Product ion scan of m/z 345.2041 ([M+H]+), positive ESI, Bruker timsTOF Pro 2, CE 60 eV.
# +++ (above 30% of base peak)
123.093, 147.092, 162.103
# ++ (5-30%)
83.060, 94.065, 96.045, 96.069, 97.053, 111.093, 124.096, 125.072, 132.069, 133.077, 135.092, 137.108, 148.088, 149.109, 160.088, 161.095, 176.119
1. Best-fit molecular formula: C17H24N6O2
2. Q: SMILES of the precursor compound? Cc1nn(C)c(C)c1C1C(NCc2nc(C3CC3)no2)CC(=O)N1C
